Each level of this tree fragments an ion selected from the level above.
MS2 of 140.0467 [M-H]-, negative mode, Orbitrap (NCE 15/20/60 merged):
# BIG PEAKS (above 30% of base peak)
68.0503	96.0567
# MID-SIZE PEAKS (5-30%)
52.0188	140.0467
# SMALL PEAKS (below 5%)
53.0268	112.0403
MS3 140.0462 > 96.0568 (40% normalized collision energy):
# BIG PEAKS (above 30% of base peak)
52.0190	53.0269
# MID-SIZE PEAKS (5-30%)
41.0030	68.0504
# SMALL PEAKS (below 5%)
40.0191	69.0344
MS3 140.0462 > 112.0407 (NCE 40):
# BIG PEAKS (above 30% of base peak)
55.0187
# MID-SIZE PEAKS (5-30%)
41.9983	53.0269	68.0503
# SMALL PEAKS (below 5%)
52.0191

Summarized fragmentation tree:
C5H6N3O2- -(CO2)-> C4H6N3-
C5H6N3O2- -(N2)-> C5H6NO2-
Chemical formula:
C5H7N3O2
Best-matching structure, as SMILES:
Cc1nnn(C)c1C(=O)O
